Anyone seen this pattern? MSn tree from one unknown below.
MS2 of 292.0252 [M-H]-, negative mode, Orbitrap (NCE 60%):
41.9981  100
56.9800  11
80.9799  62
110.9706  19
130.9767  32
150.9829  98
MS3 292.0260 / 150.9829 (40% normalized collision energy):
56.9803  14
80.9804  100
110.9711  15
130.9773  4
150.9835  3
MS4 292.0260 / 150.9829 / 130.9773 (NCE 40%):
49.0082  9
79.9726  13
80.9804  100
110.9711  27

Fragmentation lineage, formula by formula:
C11H9F3NO3S-, minus C6H7NO3 gives C5H2F3S-, minus FH gives C5HF2S-
Q: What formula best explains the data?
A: C11H10F3NO3S
Q: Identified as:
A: 1-({[4-(trifluoromethyl)thiophen-3-yl]formamido}methyl)cyclopropane-1-carboxylic acid
Q: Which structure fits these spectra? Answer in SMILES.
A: O=C(NCC1(C(=O)O)CC1)c1cscc1C(F)(F)F
